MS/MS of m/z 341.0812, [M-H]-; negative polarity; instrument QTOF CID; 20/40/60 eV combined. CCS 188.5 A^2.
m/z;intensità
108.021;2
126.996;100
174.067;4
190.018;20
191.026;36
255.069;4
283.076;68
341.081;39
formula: C17H15ClN4O2
groups: amide; benzene ring; pyridine; pyrazole; aryl chloride
name: 2-(4-chlorophenoxy)-N-{1-[(pyridin-4-yl)methyl]-1H-pyrazol-3-yl}acetamide
smiles: c1(Cn2ccc(NC(=O)COc3ccc(Cl)cc3)n2)ccncc1
